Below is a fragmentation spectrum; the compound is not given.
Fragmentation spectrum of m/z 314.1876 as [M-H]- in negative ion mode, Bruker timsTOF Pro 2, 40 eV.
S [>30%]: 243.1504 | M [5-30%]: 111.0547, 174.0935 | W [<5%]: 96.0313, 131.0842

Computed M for [M-H]-: 314.1876 + 1.0073 = 315.1949
Mass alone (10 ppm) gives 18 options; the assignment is C18H25N3O2, error +0.6 ppm, RDBE 8.
With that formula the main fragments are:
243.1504 C15H19N2O-, loss of C3H5NO
174.0935 C11H12NO-, loss of C7H12N2O
111.0547 C5H7N2O-, loss of C13H17NO
96.0313 C4H4N2O-, loss of C14H20NO
Pretty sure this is CCNC(=O)N1CCC(NC(=O)c2ccc(C)c3c2CCC3)C1 - formula checks out as C18H25N3O2.
